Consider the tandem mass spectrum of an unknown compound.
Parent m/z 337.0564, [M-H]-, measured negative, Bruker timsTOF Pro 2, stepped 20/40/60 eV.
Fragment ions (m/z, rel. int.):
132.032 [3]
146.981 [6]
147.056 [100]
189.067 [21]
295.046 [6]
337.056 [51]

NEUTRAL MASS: 338.0634
PRECURSOR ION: C16H12ClF2N2O2-
FRAGMENTS: 295.046 C14H10ClF2N2O-, 189.067 C10H9N2O2-, 147.056 C8H7N2O-, 146.981 C6H2ClF2-
NEUTRAL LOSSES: C2H2O (ketene) to 295.046
FORMULA: C16H13ClF2N2O2
RDBE: 10
GROUPS: amide, benzene ring, aryl fluoride, aryl chloride
SMILES: CC(=O)Nc1ccc(C)cc1NC(=O)c1cc(F)c(F)cc1Cl
